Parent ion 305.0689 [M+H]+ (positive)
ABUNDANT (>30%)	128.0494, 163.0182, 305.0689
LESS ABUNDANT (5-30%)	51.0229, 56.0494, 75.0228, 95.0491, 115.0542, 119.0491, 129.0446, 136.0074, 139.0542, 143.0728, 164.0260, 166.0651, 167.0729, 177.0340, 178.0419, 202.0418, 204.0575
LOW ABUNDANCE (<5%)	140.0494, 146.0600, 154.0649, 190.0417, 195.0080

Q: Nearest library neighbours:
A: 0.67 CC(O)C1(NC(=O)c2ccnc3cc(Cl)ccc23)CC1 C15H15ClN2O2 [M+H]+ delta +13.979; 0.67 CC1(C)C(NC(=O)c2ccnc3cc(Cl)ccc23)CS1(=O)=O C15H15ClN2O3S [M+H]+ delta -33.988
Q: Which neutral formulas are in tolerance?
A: C15H13ClN2O3 (+0.5 ppm), C11H14F2N4S2 (-3.9 ppm), C9H17FO8S (-3.9 ppm), C10H13ClF4N2O2 (+4.8 ppm); 34 CHNOPSFCl formulas within 5 ppm
Q: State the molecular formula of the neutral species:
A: C15H13ClN2O3
Q: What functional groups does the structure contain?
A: carboxylic acid; amide; benzene ring; pyridine; aryl chloride
Q: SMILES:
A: O=C(O)CN(C(=O)c1ccnc2cc(Cl)ccc12)C1CC1
Q: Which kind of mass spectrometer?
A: Orbitrap ID-X, MSn scans merged into one pseudo-MS2
Q: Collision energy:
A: merged NCE 20/40/45/60
